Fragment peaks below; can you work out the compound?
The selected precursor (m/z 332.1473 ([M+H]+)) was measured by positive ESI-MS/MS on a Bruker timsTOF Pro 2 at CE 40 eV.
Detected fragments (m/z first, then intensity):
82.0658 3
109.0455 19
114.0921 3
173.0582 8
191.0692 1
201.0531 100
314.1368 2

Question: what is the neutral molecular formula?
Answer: C16H20F3NO3
Question: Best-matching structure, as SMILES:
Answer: COC1CC(CO)N(C(=O)c2ccc(CCC(F)(F)F)cc2)C1
